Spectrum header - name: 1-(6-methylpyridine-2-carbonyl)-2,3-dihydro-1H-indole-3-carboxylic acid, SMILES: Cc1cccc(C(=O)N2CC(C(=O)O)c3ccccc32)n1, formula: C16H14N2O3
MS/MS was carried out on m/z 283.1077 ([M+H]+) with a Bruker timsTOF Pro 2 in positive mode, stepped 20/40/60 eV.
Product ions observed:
strong (>30%): 92.050 283.108
medium (5-30%): 118.066 120.045 138.055 237.103
weak (<5%): 65.039 91.055 110.060
CCS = 159.5
